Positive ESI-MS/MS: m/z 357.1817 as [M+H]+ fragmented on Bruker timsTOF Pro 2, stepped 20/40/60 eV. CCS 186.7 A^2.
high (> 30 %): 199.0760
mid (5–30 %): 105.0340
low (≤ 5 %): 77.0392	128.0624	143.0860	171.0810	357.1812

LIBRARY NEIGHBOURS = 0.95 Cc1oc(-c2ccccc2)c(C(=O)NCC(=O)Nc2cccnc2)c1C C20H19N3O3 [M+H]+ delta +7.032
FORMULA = C20H24N2O4
FRAGMENTS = 199.0760 C13H11O2+, 105.0340 C7H5O+, 77.0392 C6H5+
GROUPS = amide, methoxy, benzene ring, piperazine, furan
SMILES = COCC(=O)N1CCN(C(=O)c2c(-c3ccccc3)oc(C)c2C)CC1
NAME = 1-[4-(4,5-dimethyl-2-phenylfuran-3-carbonyl)piperazin-1-yl]-2-methoxyethan-1-one
